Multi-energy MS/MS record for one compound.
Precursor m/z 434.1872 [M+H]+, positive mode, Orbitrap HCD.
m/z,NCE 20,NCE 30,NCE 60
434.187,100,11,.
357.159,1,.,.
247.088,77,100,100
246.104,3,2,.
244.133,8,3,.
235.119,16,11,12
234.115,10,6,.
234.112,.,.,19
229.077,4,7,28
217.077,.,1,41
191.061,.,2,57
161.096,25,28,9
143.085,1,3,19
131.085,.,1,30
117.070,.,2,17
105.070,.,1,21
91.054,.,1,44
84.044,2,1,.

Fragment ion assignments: 229.077 C13H10FN2O+; 217.077 C12H10FN2O+; 191.061 C10H8FN2O+; 161.096 C11H13O+; 143.085 C11H11+; 131.085 C10H11+; 117.070 C9H9+; 105.070 C8H9+. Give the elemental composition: C25H24FN3O3. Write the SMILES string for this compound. O=C(N1CC(n2nc(-c3cccc(F)c3)ccc2=O)C1)C1(c2ccccc2)CCOCC1.
